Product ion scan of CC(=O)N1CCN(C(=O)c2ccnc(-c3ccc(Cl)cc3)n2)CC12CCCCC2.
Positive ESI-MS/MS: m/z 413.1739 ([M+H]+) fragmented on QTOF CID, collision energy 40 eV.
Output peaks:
- DOMINANT (above 30% of base peak): 259.0756 260.0609 [C13H11ClN3O+]
- INTERMEDIATE (5-30%): 86.0605 [C4H8NO+] 95.0859 [C7H11+] 189.0220 [C10H6ClN2+] 191.0381 [C10H8ClN2+] 234.0437 [C11H9ClN3O+] 273.1161 277.0856 353.1537 [C20H22ClN4+]
- MINOR (below 5%): 138.1284 [C9H16N+] 216.0334 [C11H7ClN3+] 301.0859 [C15H14ClN4O+] 319.0966 [C15H16ClN4O2+] 354.1528
Ion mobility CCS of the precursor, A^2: 194.5
